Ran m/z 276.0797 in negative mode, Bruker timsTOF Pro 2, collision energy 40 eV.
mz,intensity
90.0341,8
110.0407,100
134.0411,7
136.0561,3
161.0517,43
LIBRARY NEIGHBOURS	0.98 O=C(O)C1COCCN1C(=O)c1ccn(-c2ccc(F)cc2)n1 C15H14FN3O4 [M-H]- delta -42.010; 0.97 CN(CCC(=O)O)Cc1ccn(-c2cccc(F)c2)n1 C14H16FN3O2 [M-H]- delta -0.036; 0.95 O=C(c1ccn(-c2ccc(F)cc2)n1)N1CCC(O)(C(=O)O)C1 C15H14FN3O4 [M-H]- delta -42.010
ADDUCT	[M-H]-
NEUTRAL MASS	277.0863
FORMULA	C13H12FN3O3
RDBE	9
NAME	(2S)-2-{[1-(3-fluorophenyl)-1H-pyrazol-3-yl]formamido}propanoic acid
SMILES	CC(NC(=O)c1ccn(-c2cccc(F)c2)n1)C(=O)O
